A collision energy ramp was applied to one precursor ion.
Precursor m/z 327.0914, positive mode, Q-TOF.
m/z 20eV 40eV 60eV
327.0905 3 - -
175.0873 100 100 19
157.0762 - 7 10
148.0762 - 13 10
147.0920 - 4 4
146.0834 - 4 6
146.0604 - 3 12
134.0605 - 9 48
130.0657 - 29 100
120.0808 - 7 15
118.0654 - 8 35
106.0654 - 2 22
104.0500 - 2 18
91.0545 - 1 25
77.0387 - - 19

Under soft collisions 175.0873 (C10H11N2O+) leads; under hard collisions 130.0657 (C9H8N+) leads.
{"adduct": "[M+H]+", "fragments": "175.0873 C10H11N2O+; 148.0762 C9H10NO+; 146.0604 C9H8NO+; 134.0605 C8H8NO+; 130.0657 C9H8N+; 120.0808 C8H10N+; 118.0654 C8H8N+; 106.0654 C7H8N+", "formula": "C16H14N4O2S", "smiles": "O=C1NCCN(Cc2nc(-c3cccs3)no2)c2ccccc21", "name": "1-{[3-(thiophen-2-yl)-1,2,4-oxadiazol-5-yl]methyl}-2,3,4,5-tetrahydro-1H-1,4-benzodiazepin-5-one"}
